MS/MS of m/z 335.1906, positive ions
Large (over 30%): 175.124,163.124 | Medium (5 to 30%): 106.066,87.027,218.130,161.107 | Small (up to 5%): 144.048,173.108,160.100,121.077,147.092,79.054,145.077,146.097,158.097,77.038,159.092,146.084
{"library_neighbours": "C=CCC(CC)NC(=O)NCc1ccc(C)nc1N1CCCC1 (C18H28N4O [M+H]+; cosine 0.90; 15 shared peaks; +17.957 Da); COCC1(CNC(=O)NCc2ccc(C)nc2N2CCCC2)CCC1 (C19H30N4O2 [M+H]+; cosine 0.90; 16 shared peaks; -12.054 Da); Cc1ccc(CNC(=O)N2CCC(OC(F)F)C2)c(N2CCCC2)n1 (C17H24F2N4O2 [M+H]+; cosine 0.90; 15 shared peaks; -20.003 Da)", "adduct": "[M+H]+", "formula": "C17H26N4OS", "smiles": "Cc1ccc(CNC(=O)N(C)C2CCSC2)c(N2CCCC2)n1", "instrument": "Bruker timsTOF Pro 2", "collision_energy": "40 eV", "ccs": "183.8"}
